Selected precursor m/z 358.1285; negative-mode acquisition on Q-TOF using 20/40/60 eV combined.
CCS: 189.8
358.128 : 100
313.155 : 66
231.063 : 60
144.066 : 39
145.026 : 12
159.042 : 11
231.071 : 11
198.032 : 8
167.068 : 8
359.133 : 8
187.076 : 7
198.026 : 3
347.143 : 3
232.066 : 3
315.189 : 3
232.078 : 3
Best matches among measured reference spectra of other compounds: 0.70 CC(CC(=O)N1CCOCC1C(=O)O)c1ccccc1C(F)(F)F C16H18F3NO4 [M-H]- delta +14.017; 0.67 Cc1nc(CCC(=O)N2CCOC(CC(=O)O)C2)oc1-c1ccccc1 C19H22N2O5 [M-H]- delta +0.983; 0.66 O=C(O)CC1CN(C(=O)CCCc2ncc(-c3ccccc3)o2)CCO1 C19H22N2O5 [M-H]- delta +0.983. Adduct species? [M-H]-. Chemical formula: C17H20F3NO4. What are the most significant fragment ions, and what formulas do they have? 159.042 C8H6F3-; 145.026 C7H4F3-; 144.066 C6H10NO3-. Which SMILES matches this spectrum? CC(CC(=O)N1CCOC(CC(=O)O)C1)c1ccc(C(F)(F)F)cc1.
